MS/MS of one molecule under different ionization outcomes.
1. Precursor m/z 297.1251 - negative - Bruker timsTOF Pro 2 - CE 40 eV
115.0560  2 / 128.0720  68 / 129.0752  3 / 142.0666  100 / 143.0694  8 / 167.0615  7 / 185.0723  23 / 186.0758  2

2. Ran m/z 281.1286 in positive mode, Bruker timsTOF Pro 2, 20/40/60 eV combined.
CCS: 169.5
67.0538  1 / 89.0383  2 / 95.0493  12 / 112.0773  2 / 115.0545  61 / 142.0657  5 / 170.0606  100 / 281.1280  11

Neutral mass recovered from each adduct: 298.1324 from 297.1251 as [M-H]-, 298.1319 from 281.1286 as [M+H-H2O]+.
Composition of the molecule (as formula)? C17H18N2O3. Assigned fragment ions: from the [M+H-H2O]+ precursor, 170.0606 C11H8NO+; 142.0657 C10H8N+; 95.0493 C6H7O+. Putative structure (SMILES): c1(C(=O)NC2CCCC2C(=O)O)ccc(-c2ccccc2)[nH]1. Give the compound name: rac-(1R,2S)-2-(5-phenyl-1H-pyrrole-2-amido)cyclopentane-1-carboxylic acid.
